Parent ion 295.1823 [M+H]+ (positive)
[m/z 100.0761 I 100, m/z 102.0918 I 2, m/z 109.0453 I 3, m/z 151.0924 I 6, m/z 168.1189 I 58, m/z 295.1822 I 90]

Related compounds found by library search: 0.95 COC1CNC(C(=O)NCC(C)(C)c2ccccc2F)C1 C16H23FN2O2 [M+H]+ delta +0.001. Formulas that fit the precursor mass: C17H27O2P (+0.5 ppm), C13H24F2N2O3 (-1.6 ppm), C16H23FN2O2 (+2.3 ppm), C14H28FO3P (-3.4 ppm), C13H27FN2O2S (-9.2 ppm); 13 CHNOPSFCl formulas within 10 ppm. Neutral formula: C16H23FN2O2. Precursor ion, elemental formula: C16H24FN2O2+. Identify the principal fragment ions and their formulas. 168.1189 C10H15FN+, 151.0924 C10H12F+, 100.0761 C5H10NO+. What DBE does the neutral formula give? 6. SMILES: CC1OCCNC1C(=O)NCC(C)(C)c1ccccc1F. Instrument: Bruker timsTOF Pro 2. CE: 20 eV. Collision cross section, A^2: 166.9.
